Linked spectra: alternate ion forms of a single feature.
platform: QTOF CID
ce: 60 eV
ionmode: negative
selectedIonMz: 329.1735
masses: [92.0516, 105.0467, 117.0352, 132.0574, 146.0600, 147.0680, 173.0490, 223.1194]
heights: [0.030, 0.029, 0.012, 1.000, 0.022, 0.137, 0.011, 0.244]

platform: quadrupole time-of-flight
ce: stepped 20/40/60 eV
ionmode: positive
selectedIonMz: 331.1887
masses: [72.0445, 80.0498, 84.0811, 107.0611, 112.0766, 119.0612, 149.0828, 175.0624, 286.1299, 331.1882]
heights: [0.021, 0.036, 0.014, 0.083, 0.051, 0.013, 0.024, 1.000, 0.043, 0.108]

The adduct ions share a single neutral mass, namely 330.1808 from 329.1735 as [M-H]-; 330.1814 from 331.1887 as [M+H]+.
Provide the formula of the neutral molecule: C16H22N6O2
Assign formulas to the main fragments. from the [M+H]+ precursor, 286.1299 C14H16N5O2+, 175.0624 C8H7N4O+, 112.0766 C6H10NO+, 107.0611 C6H7N2+, 80.0498 C5H6N+
Resolved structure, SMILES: Cc1ccn2c(NC(=O)C3CCN(C(=O)N(C)C)CC3)nnc2c1
